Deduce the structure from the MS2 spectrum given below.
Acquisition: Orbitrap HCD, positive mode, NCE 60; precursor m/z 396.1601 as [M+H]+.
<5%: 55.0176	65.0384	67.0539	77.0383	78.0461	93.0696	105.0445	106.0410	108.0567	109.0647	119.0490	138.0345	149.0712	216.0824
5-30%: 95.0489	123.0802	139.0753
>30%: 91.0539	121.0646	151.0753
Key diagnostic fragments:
91.0539 = benzyl/tropylium; 77.0383 = phenyl
Empirical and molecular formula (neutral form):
C23H22FNO4
Write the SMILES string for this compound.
COc1ccc(OC)c(CN(C(C)=O)c2cc(F)ccc2Oc2ccccc2)c1
